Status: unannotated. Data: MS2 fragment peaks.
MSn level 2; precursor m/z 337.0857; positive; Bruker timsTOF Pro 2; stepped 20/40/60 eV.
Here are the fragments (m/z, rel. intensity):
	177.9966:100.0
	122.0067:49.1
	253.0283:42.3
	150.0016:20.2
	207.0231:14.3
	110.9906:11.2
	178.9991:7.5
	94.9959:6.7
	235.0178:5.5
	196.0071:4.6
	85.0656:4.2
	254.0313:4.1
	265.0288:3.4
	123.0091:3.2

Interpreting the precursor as [M+H]+ gives M = 337.0857 - 1.0073, i.e. 336.0784 Da.
We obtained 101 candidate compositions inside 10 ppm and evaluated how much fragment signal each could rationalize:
C9H15F3N2O8 +1.1 ppm, 78%
C15H16N2O5S +1.3 ppm, 99%
C7H16Cl2F2N8O -2.4 ppm, 86%
C10H23Cl2N2O4P +3.5 ppm, 89%
C8H14ClFN10S -3.6 ppm, 82%
Highest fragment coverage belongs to C15H16N2O5S, which deviates by +1.3 ppm and has RDBE 9.
Main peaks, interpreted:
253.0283 C10H9N2O4S+, loss of C5H8O
235.0178 C10H7N2O3S+, loss of C5H10O2
207.0231 C9H7N2O2S+, loss of C6H10O3
177.9966 C8H4NO2S+, loss of C7H13NO3
150.0016 C7H4NOS+, loss of C8H13NO4
122.0067 C6H4NS+, loss of C9H13NO5
85.0656 C5H9O+, loss of C10H8N2O4S
Parts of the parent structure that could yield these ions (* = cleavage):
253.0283 *N(CC(=O)O)C(=O)c1ncoc1-c1cccs1
235.0178 *C(=O)CN(*)C(=O)c1ncoc1-c1cccs1
207.0231 *CN(*)C(=O)c1ncoc1-c1cccs1
177.9966 *C(=O)c1ncoc1-c1cccs1
Output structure O=C(O)CN(C(=O)c1ncoc1-c1cccs1)C1CCOCC1, formula C15H16N2O5S.
